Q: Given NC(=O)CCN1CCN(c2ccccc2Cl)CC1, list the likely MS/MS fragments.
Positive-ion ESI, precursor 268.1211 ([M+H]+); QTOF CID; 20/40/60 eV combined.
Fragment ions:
268.122 / 20.9, 209.085 / 100.0, 194.061 / 12.6, 179.038 / 2.1, 166.043 / 18.5, 138.011 / 21.4, 130.066 / 2.3, 111.000 / 8.6
Ion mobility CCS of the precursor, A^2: 161.7
